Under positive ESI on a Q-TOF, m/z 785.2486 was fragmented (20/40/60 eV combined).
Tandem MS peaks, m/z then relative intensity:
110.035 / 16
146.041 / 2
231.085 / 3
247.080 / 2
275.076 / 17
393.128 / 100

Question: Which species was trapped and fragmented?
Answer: [2M+H]+
Question: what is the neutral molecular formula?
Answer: C17H15F3N6O2
Question: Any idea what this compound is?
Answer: 5-[1-(1-methyl-1H-1,2,4-triazole-3-carbonyl)-3-(trifluoromethyl)pyrrolidin-3-yl]-3-phenyl-1,2,4-oxadiazole
Question: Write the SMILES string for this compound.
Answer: Cn1cnc(C(=O)N2CCC(c3nc(-c4ccccc4)no3)(C(F)(F)F)C2)n1
